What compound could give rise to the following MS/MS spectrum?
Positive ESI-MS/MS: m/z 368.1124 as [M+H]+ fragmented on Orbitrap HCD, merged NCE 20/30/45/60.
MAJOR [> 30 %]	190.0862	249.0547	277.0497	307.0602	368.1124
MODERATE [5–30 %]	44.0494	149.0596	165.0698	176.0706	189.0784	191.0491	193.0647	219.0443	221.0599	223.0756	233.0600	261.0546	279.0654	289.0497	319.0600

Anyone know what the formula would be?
C20H17NO6
Functional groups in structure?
lactone; tertiary amine; benzene ring
So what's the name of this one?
bicuculline
Deduced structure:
CN1CCc2cc3c(cc2C1C1OC(=O)c2c1ccc1c2OCO1)OCO3
